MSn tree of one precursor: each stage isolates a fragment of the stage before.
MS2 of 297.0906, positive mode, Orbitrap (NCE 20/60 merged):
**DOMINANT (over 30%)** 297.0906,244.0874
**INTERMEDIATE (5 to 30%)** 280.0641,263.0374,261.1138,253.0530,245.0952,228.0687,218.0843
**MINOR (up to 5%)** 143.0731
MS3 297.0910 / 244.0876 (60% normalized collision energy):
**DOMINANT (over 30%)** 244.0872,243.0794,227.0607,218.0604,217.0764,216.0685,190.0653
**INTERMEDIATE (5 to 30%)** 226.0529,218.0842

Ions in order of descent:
C16H14ClN4+, minus ClH4N gives C16H10N3+
ADDUCT: [M+H]+
FORMULA: C16H13ClN4
SMILES: Nc1ccc(-c2cnc(N)c(-c3ccc(Cl)cc3)c2)cn1
